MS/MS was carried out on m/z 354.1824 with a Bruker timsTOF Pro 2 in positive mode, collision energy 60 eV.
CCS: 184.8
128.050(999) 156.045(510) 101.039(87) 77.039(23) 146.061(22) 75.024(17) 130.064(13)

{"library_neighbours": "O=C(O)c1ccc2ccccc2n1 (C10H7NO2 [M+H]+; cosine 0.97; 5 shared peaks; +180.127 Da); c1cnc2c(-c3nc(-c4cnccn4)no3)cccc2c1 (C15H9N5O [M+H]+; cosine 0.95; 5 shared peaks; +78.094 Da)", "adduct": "[M+H]+", "neutral_mass": "353.1739", "formula": "C20H23N3O3", "diagnostic_ions": "77.039 = phenyl", "groups": "amide; methoxy; benzene ring; pyridine; pyrrolidine", "smiles": "COC1CC(C(=O)N2CCCC2)N(C(=O)c2cccc3ccncc23)C1"}
